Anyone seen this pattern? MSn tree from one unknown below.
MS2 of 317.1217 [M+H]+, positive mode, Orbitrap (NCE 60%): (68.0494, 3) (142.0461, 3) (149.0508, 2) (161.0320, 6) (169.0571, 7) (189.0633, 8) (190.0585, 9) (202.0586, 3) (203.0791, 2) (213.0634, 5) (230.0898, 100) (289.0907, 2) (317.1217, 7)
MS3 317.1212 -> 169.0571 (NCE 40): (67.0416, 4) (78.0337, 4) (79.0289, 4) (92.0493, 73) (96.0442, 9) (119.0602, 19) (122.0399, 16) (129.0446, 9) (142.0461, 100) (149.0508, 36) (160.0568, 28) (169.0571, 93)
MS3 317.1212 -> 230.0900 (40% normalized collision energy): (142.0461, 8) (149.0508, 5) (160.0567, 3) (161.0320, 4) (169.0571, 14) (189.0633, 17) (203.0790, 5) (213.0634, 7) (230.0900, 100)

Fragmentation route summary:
C13H16F3N4O2+ -(C5H9FN2O2)-> C8H7F2N2+
C13H16F3N4O2+ -(C3H5NO2)-> C10H11F3N3+
1. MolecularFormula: C13H15F3N4O2
2. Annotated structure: Cc1nc(N2CCC(N3CCOC3=O)C2)cc(C(F)(F)F)n1
